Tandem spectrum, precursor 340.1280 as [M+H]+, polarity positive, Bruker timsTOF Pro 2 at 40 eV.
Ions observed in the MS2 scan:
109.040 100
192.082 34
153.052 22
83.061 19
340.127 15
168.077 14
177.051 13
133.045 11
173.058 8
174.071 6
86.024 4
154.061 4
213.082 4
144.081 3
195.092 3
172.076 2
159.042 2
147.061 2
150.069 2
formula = C16H16F3N3O2
smiles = Cn1nccc1C(=O)N1CC(O)CC1c1ccccc1C(F)(F)F
